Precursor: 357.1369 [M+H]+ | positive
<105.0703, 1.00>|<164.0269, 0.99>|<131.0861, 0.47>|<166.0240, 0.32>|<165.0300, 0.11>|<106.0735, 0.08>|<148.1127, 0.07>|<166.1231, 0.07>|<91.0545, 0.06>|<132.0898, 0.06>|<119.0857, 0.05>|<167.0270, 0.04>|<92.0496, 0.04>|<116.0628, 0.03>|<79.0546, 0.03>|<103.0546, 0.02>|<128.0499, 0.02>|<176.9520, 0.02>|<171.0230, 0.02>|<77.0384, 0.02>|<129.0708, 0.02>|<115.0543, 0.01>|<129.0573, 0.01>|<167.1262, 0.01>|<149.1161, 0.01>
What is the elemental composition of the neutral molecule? C20H21ClN2O2
The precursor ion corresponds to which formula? C20H22ClN2O2+
Key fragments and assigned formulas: 164.0269 C9H7ClN+; 131.0861 C10H11+; 105.0703 C8H9+
Degrees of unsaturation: 11
Structure, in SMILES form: c1c(Cl)ccc2[nH]cc(CC(=O)NC(CO)Cc3cccc(C)c3)c12
Instrument: Bruker timsTOF Pro 2
Energy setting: 40 eV
CCS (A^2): 178.7
